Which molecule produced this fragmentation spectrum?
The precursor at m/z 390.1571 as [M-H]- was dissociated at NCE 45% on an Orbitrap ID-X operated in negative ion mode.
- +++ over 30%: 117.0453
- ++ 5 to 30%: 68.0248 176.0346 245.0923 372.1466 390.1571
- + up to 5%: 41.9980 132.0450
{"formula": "C21H21N5O3", "smiles": "Cc1c(NC(=O)c2ccc(-n3cnnc3)cc2)cccc1C(=O)N1CCOCC1"}
